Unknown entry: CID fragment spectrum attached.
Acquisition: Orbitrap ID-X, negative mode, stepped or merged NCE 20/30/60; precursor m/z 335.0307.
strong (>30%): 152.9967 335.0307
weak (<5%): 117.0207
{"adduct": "[M+Cl]-", "formula": "C11H13ClN4O4", "rdbe": "7", "smiles": "CC1(O)C(O)C(CO)OC1n1cnc2c(Cl)ncnc21"}
